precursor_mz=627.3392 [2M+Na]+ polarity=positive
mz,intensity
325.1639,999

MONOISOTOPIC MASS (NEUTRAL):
302.1743
Which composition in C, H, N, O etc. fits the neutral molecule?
C16H22N4O2
Top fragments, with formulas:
325.1639 C16H22N4NaO2+
MS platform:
Bruker timsTOF Pro 2
CE:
40 eV
CCS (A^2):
256.4
